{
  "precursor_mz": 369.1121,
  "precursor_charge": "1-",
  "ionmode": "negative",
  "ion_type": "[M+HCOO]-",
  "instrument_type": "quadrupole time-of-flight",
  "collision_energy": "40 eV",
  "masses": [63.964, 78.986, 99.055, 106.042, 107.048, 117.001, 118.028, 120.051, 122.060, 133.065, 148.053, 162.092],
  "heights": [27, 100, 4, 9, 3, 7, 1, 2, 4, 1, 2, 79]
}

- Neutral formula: C15H20N2O4S
- Structure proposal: C=CCOc1ccccc1CNC(=O)NC1CCS(=O)(=O)C1
